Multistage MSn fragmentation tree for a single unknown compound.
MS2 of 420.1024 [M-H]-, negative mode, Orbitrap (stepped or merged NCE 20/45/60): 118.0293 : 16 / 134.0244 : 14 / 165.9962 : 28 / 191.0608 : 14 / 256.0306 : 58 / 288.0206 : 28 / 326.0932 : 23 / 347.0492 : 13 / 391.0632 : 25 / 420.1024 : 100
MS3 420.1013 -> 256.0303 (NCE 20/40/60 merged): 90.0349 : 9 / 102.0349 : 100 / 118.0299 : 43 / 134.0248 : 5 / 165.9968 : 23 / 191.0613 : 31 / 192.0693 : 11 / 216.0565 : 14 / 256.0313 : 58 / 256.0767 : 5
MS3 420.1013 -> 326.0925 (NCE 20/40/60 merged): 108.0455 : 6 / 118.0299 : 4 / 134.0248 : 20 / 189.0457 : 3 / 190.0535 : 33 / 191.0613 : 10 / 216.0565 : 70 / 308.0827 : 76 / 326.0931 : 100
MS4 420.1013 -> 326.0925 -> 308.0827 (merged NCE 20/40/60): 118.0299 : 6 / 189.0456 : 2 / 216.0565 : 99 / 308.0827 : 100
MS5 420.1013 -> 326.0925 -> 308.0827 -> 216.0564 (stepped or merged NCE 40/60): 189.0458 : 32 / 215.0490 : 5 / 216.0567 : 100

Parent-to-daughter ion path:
C22H18N3O4S- -(C9H10NO2)-> C13H8N2O2S-
1. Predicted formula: C22H19N3O4S
2. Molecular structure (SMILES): CCOc1ccccc1NC(=O)c1cccc(NS(=O)(=O)c2ccc(C#N)cc2)c1
